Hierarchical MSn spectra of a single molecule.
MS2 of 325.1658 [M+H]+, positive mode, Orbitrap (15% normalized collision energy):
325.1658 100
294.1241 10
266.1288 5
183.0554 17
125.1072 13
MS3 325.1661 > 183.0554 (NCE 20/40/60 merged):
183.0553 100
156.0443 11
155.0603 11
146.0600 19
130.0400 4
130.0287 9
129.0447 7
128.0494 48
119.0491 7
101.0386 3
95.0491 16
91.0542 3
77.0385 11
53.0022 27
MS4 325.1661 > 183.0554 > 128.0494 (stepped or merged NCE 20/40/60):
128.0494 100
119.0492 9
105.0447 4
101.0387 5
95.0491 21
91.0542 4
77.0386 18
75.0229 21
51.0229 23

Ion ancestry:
C18H21N4O2+ -(C7H14N2O)-> C11H7N2O+ -(C2HNO)-> C9H6N+
What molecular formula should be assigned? C18H20N4O2. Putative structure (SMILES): CNC(=O)C1CCCN(C(=O)c2cncnc2-c2ccccc2)C1.
